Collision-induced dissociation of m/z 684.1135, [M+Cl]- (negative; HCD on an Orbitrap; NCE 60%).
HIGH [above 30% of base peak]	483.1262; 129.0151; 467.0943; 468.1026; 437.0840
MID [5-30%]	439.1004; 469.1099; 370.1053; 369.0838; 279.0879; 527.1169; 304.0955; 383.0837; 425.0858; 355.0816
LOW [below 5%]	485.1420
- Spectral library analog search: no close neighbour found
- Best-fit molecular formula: C31H25F2N5O7S
- What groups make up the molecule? carboxylic acid; methoxy; aniline nitrogen; sulfonamide; benzene ring; pyridine; pyrimidine
- Best-matching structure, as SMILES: c12ccc(-c3cnc(OC)nc3OC)cc1ncc(S(=O)(=O)NC1CC1)c2Nc1cc(Oc2cc(F)cc(F)c2)cc(C(=O)O)c1
